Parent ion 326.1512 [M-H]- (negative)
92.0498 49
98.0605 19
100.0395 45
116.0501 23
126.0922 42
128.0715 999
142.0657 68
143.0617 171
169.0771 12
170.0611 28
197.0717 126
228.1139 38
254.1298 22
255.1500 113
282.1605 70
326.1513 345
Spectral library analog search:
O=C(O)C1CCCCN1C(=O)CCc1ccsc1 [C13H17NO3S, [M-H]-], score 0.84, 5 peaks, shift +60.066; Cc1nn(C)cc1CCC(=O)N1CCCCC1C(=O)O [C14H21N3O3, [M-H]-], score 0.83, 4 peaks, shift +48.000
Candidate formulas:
C18H21N3O3 (+0.6 ppm), C16H26NO4P (-4.5 ppm), C13H30ClN3S2 (+4.6 ppm), C13H27FNO5P (-8.0 ppm); 37 CHNOPSFCl formulas within 10 ppm
Provide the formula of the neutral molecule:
C18H21N3O3
Give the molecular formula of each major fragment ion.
282.1605 C17H20N3O-, 197.0717 C12H9N2O-, 143.0617 C9H7N2-, 142.0657 C10H8N-, 128.0715 C6H10NO2-, 126.0922 C7H12NO-, 100.0395 C4H6NO2-, 92.0498 C6H6N-
Losses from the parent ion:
CO2 (carbon dioxide) to 282.1605
Which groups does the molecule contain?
carboxylic acid, amide, benzene ring, pyrazole
Annotated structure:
O=C(O)CN(C(=O)CCc1cnn(-c2ccccc2)c1)C1CCC1
Which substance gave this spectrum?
2-[N-cyclobutyl-3-(1-phenyl-1H-pyrazol-4-yl)propanamido]acetic acid
Instrument:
Bruker timsTOF Pro 2
Which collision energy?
20/40/60 eV combined
CCS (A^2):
189.8
